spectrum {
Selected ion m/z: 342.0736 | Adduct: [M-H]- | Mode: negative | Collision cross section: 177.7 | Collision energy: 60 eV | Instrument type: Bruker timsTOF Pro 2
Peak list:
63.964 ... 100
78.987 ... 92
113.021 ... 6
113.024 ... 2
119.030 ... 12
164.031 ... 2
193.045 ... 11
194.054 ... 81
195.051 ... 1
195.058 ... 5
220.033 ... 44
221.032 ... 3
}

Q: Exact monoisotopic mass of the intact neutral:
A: 343.0802
Q: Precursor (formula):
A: C14H14F2N3O3S-
Q: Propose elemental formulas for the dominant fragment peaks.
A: 220.033 C10H4F2N3O-, 194.054 C9H6F2N3-, 113.021 C6H3F2-, 78.987 CH3O2S-, 63.964 O2S-
Q: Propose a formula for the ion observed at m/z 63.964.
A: O2S-
Q: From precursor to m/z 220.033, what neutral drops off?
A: C4H10O2S
Q: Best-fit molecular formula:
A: C14H15F2N3O3S
Q: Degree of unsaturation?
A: 8
Q: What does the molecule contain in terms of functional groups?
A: amide; benzene ring; pyrazole; aryl fluoride
Q: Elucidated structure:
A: CS(=O)(=O)CCCC(=O)Nc1cc(-c2cccc(F)c2F)n[nH]1
